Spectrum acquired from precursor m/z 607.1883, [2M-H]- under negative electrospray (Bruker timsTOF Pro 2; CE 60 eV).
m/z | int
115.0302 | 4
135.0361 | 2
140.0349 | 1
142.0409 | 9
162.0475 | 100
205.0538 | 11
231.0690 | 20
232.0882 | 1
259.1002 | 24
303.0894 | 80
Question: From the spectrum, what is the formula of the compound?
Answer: C14H13FN4O3
Question: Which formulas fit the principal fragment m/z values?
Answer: 303.0894 C14H12FN4O3-; 259.1002 C13H12FN4O-; 231.0690 C11H8FN4O-; 162.0475 C8H5FN3-; 142.0409 C8H4N3-
Question: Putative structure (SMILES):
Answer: O=C(NC1CC(C(=O)O)C1)c1ccc(-n2cncn2)c(F)c1
